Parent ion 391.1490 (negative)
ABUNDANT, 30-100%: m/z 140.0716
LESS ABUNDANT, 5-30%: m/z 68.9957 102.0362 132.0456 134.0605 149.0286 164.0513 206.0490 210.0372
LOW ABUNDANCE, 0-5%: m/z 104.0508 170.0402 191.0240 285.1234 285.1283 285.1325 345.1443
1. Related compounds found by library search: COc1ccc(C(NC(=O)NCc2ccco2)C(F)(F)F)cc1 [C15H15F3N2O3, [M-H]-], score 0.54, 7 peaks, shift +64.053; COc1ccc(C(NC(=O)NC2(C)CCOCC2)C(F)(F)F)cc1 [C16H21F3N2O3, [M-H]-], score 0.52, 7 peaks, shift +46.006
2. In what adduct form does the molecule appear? [M+HCOO]-
3. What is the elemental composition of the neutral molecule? C16H21F3N2O3
4. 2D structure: COc1ccc(C(NC(=O)NC2CCC(O)CC2)C(F)(F)F)cc1
5. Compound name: 1-[(1r,4r)-4-hydroxycyclohexyl]-3-[2,2,2-trifluoro-1-(4-methoxyphenyl)ethyl]urea
6. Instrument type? Bruker timsTOF Pro 2
7. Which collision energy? 40 eV
8. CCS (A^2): 193.6
